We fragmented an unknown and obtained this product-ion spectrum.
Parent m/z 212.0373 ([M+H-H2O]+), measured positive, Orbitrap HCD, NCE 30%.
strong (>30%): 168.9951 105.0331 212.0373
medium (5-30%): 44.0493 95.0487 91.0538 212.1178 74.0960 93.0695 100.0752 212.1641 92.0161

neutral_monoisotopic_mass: 229.0409. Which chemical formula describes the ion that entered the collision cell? C9H10NO3S+. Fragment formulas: 168.9951 C7H5O3S+, 105.0331 C7H5O+, 95.0487 C6H7O+, 92.0161 C2H6NOS+, 44.0493 C2H6N+. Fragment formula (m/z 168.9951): C7H5O3S+. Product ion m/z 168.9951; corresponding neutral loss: C2H5N. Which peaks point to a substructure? 105.0331 = benzoyl. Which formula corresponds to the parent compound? C9H11NO4S. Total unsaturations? 5. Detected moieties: carboxylic acid; sulfonamide; benzene ring. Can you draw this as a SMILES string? CN(C)S(=O)(=O)c1ccccc1C(=O)O. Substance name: 2-(dimethylsulfamoyl)benzoic acid.
